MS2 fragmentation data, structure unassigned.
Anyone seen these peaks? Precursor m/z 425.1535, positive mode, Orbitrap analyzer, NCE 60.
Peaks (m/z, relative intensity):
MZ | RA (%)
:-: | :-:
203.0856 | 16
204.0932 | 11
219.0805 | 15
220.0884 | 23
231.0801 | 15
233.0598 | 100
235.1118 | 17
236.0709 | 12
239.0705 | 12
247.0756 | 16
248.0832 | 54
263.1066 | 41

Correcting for [M+H]+, the parent compound comes out at 425.1535 - 1.0073 = 424.1462 Da.
How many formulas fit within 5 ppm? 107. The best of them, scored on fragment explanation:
C13H20ClF3N10O 0.0 ppm, 100%
C12H20F3N10O2P +0.4 ppm, 100%
C22H22FN4O2P -0.5 ppm, 100%
C23H22ClFN4O -0.9 ppm, 100%
C23H24N2O4S +1.3 ppm, 100%
Result: C23H24N2O4S (+1.3 ppm, RDBE 13). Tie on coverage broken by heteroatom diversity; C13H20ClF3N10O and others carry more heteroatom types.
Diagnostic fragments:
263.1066 C18H15O2+, loss of C5H10N2O2S
248.0832 C17H12O2+, loss of C6H13N2O2S
247.0756 C17H11O2+, loss of C6H14N2O2S
236.0709 C15H10NO2+, loss of C8H15NO2S
235.1118 C17H15O+, loss of C6H10N2O3S
220.0884 C16H12O+, loss of C7H13N2O3S
219.0805 C16H11O+, loss of C7H14N2O3S
So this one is ETHYL 5-(2-METHOXYNAPHTHALEN-1-YL)-3-OXO-7-PROPYL-2H,3H,5H-[1,3]THIAZOLO[3,2-A]PYRIMIDINE-6-CARBOXYLATE, C23H24N2O4S, with SMILES CCCC1=C(C(=O)OCC)C(c2c(OC)ccc3ccccc23)N2C(=O)CSC2=N1.
